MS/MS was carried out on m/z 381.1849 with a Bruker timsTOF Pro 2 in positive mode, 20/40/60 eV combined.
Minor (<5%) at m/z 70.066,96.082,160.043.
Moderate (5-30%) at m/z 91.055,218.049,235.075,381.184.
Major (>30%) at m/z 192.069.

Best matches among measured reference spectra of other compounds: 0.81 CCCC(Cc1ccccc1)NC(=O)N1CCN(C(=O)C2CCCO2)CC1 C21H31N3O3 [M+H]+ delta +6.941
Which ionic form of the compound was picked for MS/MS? [M+H]+
So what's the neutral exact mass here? 380.1770
Candidate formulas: C19H28N2O4S (+1.7 ppm), C22H24F4O (+3.4 ppm), C20H29O5P (+6.2 ppm), C13H28ClF3N4O3 (-6.8 ppm), C16H32N2O4S2 (-7.2 ppm); 80 CHNOPSFCl formulas within 10 ppm
Give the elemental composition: C19H28N2O4S
Give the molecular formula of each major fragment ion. 218.049 C8H12NO4S+, 192.069 C7H14NO3S+, 91.055 C7H7+
The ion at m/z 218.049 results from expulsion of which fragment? C11H17N
Tentative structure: CCC(CCc1ccccc1)NC(=O)N1CC2C(OC)CS(=O)(=O)C2C1
